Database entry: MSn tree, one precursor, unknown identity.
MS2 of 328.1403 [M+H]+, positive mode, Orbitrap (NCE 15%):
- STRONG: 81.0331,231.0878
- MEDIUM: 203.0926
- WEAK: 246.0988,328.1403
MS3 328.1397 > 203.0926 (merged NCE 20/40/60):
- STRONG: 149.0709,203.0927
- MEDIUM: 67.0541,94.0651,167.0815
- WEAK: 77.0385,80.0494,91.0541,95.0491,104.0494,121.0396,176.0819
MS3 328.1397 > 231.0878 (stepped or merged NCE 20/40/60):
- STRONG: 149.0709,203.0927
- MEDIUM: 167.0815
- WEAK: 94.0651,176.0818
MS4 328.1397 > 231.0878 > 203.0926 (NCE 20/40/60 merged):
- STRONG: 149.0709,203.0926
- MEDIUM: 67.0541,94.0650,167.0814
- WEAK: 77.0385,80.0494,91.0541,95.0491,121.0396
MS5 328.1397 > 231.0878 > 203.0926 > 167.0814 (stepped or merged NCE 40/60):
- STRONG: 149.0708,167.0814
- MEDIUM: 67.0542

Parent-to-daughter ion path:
C16H18N5O3+ -(C6H7NO2)-> C10H11N4O+
C16H18N5O3+ -(C5H7NO)-> C11H11N4O2+ -(CO)-> C10H11N4O+
- Deduce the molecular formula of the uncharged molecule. C16H17N5O3
- Predicted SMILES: c1(CNC(=O)Cn2ncn3nc4c(c3c2=O)CCCC4)ccco1
